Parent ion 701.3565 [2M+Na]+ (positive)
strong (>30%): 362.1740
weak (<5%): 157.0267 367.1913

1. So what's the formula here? C21H25NO3
2. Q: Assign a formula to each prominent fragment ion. 157.0267 C8H6NaO2+
3. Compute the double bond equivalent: 10
4. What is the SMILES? O(c1c(C)cccc1C)C1CCN(C(=O)c2cccc(C)c2O)CC1
5. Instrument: Bruker timsTOF Pro 2
6. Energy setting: stepped 20/40/60 eV
7. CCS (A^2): 268.9
